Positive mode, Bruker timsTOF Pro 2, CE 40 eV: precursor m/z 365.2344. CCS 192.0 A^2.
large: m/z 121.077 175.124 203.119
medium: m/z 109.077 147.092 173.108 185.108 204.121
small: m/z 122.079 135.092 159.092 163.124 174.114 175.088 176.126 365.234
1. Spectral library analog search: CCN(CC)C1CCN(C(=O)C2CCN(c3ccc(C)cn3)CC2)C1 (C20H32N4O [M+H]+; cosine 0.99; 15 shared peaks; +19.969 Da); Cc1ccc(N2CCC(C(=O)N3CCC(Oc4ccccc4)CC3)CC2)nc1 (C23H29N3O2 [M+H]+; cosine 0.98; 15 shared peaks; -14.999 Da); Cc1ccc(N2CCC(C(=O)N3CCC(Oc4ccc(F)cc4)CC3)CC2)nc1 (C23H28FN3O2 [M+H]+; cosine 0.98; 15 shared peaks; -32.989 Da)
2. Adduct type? [M+H]+
3. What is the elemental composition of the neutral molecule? C22H28N4O
4. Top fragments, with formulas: 203.119 C12H15N2O+; 175.124 C11H15N2+; 121.077 C7H9N2+
5. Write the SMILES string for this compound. Cc1ccc(N2CCC(C(=O)N3CCC(Nc4ccccc4)C3)CC2)nc1
6. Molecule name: 1-[1-(5-methylpyridin-2-yl)piperidine-4-carbonyl]-N-phenylpyrrolidin-3-amine
